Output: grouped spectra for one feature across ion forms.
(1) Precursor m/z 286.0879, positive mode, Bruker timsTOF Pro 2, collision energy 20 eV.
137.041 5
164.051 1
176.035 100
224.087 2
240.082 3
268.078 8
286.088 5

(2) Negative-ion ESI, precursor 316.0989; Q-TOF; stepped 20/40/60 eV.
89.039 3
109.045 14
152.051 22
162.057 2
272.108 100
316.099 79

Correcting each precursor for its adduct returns 317.1068 from 286.0879 as [M+H-CH3OH]+, 317.1062 from 316.0989 as [M-H]-.
Formula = C17H16FNO4
Fragments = from the [M-H]- precursor, 272.108 C16H15FNO2-, 152.051 C8H7FNO-, 109.045 C7H6F-, 89.039 C7H5-
Smiles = c1c(NC(=O)c2cc(F)ccc2C)cc(COC)cc1C(=O)O
